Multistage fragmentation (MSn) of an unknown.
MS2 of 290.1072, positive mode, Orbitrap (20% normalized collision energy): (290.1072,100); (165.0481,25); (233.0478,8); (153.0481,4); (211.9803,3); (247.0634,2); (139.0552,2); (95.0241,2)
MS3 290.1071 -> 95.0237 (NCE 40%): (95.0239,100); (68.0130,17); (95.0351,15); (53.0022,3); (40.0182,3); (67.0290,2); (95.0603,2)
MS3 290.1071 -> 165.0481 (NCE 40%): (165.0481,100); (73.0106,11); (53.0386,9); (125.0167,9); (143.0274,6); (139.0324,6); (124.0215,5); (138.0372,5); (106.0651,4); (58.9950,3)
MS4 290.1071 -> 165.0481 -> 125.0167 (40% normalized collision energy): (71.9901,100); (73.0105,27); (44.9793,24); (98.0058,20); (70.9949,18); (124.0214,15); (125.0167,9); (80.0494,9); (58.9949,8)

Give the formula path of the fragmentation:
C13H16N5OS+ -(C9H13N3S)-> C4H3N2O+
C13H16N5OS+ -(C5H7N3O)-> C8H9N2S+ -(C3H4)-> C5H5N2S+
1. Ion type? [M+H]+
2. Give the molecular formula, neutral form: C13H15N5OS
3. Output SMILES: Cc1cn2c(CN(C)C(=O)c3cn[nH]c3)c(C)nc2s1
